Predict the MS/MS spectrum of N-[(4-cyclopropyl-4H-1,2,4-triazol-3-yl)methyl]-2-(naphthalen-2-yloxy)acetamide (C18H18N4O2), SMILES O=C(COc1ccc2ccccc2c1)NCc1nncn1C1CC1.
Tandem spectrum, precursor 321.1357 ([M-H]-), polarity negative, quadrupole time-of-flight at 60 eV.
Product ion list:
mzs = [81.035,81.047,115.054,142.067,143.050];
intensities = [2,6,20,12,100];
ann = ["","","C9H7-","","C10H7O-"]
